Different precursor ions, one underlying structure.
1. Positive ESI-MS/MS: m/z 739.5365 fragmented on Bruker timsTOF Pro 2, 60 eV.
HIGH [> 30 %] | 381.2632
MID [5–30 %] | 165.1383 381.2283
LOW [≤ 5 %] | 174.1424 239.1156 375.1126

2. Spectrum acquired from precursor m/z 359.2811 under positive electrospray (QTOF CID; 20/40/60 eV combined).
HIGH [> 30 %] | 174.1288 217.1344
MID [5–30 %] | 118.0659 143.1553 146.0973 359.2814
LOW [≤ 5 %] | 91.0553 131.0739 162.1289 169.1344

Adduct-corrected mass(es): 358.2736 from 739.5365 as [2M+Na]+; 358.2738 from 359.2811 as [M+H]+.
1. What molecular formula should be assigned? C21H34N4O
2. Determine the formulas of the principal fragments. from the [M+H]+ precursor, 217.1344 C13H17N2O+; 174.1288 C12H16N+; 146.0973 C10H12N+; 143.1553 C8H19N2+; 118.0659 C8H8N+
3. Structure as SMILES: CCN(C)CC1CCN(C(=O)NCc2ccccc2N2CCCCC2)C1
